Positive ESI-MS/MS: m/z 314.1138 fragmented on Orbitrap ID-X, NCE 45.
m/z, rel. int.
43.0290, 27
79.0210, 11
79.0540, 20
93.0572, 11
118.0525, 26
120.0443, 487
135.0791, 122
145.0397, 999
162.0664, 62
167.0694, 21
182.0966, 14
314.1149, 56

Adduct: [M+H]+
Formula: C16H15N3O4
Smiles: O=C(Oc1ccc(CC(=O)O)cc1)c1ccc(N=C(N)N)cc1
